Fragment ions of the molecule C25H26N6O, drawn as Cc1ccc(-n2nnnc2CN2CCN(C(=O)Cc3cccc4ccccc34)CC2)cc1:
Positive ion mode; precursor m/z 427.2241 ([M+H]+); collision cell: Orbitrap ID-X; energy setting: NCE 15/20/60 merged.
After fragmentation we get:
#1 {427.2238, 3%} [C25H27N6O+]
#2 {267.1490, 100%} [C17H19N2O+]
#3 {212.1067, 2%} [C14H14NO+]
#4 {141.0695, 38%} [C11H9+]
#5 {99.0912, 39%} [C5H11N2+]
#6 {82.0647, 2%} [C5H8N+]
#7 {70.0647, 10%} [C4H8N+]
#8 {56.0492, 7%} [C3H6N+]
#9 {44.0493, 2%} [C2H6N+]
